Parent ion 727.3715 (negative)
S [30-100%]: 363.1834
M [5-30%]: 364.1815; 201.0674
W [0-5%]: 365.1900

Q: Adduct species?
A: [2M-H]-
Q: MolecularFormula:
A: C21H24N4O2
Q: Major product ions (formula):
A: 363.1834 C21H23N4O2-; 201.0674 C11H9N2O2-
Q: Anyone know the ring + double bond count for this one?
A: 12
Q: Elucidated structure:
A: Cc1[nH]c(=O)c(C#N)c(C)c1CCC(=O)Nc1cccc(N2CCCC2)c1
Q: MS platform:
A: Bruker timsTOF Pro 2
Q: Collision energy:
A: 20/40/60 eV combined
Q: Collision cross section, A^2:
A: 257.0
